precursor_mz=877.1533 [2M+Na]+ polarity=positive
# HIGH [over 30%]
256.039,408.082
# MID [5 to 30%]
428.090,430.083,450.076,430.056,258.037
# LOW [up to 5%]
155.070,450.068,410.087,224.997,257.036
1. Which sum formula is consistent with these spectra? C18H16F3N3O4S
2. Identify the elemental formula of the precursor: C36H32F6N6NaO8S2+
3. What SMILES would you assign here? CC(c1cccc(C(F)(F)F)c1)N(C)S(=O)(=O)c1ccc2[nH]c(=O)[nH]c(=O)c2c1
4. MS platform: Bruker timsTOF Pro 2
5. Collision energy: 60 eV
6. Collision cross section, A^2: 255.4
